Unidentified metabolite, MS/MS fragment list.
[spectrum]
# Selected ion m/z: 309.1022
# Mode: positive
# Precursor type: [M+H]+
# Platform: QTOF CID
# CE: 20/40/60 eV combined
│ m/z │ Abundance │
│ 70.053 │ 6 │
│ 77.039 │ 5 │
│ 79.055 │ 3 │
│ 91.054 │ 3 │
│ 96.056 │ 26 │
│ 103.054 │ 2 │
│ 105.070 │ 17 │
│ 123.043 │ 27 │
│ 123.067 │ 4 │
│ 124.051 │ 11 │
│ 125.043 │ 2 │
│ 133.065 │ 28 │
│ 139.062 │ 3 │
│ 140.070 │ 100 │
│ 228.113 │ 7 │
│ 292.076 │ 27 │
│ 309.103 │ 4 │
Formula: C13H16N4O3S
Smiles: Cc1ccc(C)c(S(=O)(=O)Nc2c(C(N)=O)n[nH]c2C)c1
